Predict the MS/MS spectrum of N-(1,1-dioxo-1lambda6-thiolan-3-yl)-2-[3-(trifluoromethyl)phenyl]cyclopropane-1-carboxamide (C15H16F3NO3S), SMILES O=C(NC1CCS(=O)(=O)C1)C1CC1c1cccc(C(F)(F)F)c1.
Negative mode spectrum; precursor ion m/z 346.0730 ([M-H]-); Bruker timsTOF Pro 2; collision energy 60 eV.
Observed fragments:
211.0432:2% 211.0389:4% 211.0332:3% 191.0317:2%[C11H5F2O-] 125.0384:8%[C10H5-] 78.9867:58%[CH3O2S-] 64.9711:3%[HO2S-] 63.9633:100%[O2S-]
Ion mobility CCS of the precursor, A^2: 182.7
